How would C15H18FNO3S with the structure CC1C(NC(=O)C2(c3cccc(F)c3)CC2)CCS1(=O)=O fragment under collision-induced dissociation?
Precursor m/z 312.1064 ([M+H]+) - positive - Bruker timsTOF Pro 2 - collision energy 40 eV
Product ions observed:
M/Z,Relative,annotation
109.0459,9,C7H6F+
115.0551,27,
133.0458,15,C9H6F+
135.0615,100,C9H8F+
